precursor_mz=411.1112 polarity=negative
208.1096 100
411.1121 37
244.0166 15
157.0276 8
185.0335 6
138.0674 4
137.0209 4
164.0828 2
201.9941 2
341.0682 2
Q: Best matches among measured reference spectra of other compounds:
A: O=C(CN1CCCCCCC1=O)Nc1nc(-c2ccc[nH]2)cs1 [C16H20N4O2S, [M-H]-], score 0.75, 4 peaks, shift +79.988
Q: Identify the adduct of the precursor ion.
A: [M-H]-
Q: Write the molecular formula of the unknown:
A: C18H19F3N4O2S
Q: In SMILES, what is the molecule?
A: CC1CN(C(=O)Nc2nnc(-c3ccc(C(F)(F)F)cc3)s2)CC(C2CC2)O1
Q: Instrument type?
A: Bruker timsTOF Pro 2
Q: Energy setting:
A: 40 eV
Q: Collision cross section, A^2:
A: 204.2
